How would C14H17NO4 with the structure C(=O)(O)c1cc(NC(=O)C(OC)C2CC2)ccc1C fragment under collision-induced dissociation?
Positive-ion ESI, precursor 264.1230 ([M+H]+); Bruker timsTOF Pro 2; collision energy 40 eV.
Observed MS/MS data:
77.0389 , 0.22 / 79.0551 , 0.17 / 104.0504 , 0.38 / 106.0663 , 0.16 / 132.0449 , 1.00 /
135.0457 , 0.21 / 150.0560 , 0.22 / 162.0564 , 0.23
Collision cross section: 162.8
